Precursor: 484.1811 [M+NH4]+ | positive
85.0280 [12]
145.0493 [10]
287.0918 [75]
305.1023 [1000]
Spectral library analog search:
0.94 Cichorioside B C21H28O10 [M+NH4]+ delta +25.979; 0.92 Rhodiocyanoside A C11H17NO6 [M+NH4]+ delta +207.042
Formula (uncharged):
C22H26O11
What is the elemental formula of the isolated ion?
C22H30NO11+
Main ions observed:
305.1023 C16H17O6+; 287.0918 C16H15O5+
Substructures:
alcohol; glycoside; benzene ring; furan
Propose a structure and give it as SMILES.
C1(O)C(OC(C)(C)C(O)COc2c3ccoc3cc3oc(=O)ccc23)OC(CO)C(O)C1O
MS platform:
Orbitrap ID-X
Energy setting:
NCE 20%
